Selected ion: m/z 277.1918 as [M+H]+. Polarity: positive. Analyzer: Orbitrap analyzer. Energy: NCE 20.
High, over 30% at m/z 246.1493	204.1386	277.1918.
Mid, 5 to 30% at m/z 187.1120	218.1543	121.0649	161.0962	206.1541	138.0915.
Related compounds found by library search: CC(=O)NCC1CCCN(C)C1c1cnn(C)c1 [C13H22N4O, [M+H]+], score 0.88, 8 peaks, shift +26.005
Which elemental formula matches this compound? C16H24N2O2
MS2 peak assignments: 246.1493 C15H20NO2+, 204.1386 C13H18NO+, 187.1120 C13H15O+
Which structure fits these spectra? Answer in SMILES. COc1ccc(C2C(CNC(C)=O)CCCN2C)cc1
